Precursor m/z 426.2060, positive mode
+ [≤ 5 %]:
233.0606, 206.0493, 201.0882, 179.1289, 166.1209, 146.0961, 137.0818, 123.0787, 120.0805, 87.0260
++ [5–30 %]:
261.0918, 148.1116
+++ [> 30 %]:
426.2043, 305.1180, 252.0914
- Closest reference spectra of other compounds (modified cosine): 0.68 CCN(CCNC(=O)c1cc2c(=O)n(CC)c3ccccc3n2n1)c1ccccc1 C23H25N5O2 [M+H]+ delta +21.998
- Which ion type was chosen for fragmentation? [M+H]+
- Which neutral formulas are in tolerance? C13H28F5N7OS (-2.1 ppm), C21H27N7OS (-2.5 ppm), C19H36ClNO5S (-3.6 ppm); 53 CHNOPSFCl formulas within 5 ppm
- Anyone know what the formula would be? C21H27N7OS
- Fragmentation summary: 305.1180 C13H17N6OS+; 261.0918 C11H13N6S+; 148.1116 C10H14N+
- Structure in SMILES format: CCN(CCNC(=O)c1nc(N2CCSCC2)c2cnn(C)c2n1)c1ccccc1
- Give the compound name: N-{2-[ETHYL(PHENYL)AMINO]ETHYL}-1-METHYL-4-(THIOMORPHOLIN-4-YL)-1H-PYRAZOLO[3,4-D]PYRIMIDINE-6-CARBOXAMIDE
- MS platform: Orbitrap ID-X
- Energy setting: merged NCE 20/30/45/60
